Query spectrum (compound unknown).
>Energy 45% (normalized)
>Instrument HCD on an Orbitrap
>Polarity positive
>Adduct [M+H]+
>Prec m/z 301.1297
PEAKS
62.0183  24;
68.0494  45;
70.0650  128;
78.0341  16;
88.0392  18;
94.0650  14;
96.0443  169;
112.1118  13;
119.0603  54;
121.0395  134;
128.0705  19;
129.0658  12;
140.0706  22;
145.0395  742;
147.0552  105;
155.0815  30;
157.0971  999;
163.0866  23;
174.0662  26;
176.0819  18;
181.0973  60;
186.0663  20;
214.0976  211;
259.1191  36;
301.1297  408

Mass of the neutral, [M+H]+ basis: 301.1297 - 1.0073 = 300.1224 Da
Mass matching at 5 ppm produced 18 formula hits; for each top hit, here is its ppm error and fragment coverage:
C7H18ClFN8O2 -0.3 ppm, 84%
C15H16N4O3 +0.6 ppm, 99%
C12H17FN4O4 -3.2 ppm, 64%
C9H17N8O2P +4.0 ppm, 99%
C13H21N2O4P -4.9 ppm, 63%
Tied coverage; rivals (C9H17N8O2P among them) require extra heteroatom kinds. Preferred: C15H16N4O3, +0.6 ppm, RDBE 10.
Given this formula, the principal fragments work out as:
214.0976 C12H12N3O+, loss of C3H5NO2
157.0971 C7H13N2O2+, loss of C8H4N2O
147.0552 C8H7N2O+, loss of C7H10N2O2
145.0395 C8H5N2O+, loss of C7H12N2O2
121.0395 C6H5N2O+, loss of C9H12N2O2
96.0443 C5H6NO+, loss of C10H11N3O2
70.0650 C4H8N+, loss of C11H9N3O3; pyrrolinium (proline/pyrrolidine immonium)
Substructures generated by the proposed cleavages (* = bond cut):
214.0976 *C1CCN(c2cc(=O)n3ccccc3n2)C1
157.0971 *N1CCC(N2CCOC2=O)C1
147.0552 *c1cc(=O)n2ccccc2n1
145.0395 *c1cc(=O)n2ccccc2n1
With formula C15H16N4O3, the structure that explains the spectrum is O=C1OCCN1C1CCN(c2cc(=O)n3ccccc3n2)C1.
